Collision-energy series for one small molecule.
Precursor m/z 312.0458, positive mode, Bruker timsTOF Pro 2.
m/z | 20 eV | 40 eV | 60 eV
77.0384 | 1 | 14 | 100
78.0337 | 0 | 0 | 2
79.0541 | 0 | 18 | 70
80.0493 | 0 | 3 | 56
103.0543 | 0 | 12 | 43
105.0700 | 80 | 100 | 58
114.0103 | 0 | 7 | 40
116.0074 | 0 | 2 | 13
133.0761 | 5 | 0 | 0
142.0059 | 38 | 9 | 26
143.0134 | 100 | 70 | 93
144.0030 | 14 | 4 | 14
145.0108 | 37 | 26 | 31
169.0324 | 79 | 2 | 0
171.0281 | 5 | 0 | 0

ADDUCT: [M+H]+
FRAGMENTS: 169.0324 C8H9O2S+, 142.0059 C6H5ClNO+, 114.0103 C5H5ClN+, 105.0700 C8H9+, 103.0543 C8H7+, 80.0493 C5H6N+, 77.0384 C6H5+
FORMULA: C14H14ClNO3S
SMILES: N(c1cc(Cl)ccc1O)S(=O)(=O)c1ccc(C)c(C)c1
